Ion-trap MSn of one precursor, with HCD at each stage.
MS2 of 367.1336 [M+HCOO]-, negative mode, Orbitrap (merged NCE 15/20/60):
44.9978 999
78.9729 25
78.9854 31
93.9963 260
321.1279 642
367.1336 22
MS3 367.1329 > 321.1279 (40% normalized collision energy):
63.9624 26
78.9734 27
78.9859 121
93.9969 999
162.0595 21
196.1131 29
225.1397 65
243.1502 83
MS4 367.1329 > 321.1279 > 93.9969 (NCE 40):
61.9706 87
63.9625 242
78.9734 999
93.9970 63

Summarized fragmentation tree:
C17H23N2O5S- -(CH2O2)-> C16H21N2O3S- -(C15H17NO)-> CH4NO2S-
Q: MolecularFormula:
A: C16H22N2O3S
Q: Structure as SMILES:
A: CS(=O)(=O)N1CCC(C(=O)NC2(c3ccccc3)CC2)CC1
